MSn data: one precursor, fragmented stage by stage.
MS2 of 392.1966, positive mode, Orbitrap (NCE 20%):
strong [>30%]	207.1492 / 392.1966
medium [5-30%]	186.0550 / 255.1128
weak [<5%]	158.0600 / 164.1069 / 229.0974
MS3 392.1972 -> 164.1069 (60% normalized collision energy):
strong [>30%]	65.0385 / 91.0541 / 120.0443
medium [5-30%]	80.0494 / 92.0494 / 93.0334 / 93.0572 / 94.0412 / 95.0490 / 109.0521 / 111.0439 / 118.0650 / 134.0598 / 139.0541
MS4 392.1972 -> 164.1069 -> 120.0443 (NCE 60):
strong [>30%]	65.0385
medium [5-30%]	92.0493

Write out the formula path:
C23H26N3O3+ -(C13H12N2O2)-> C10H14NO+ -(C3H8)-> C7H6NO+
Which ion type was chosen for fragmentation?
[M+H]+
What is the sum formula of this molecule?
C23H25N3O3
Deduced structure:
CCOc1ccccc1N1CCN(C(=O)Cc2cc3ccccc3c(=O)[nH]2)CC1
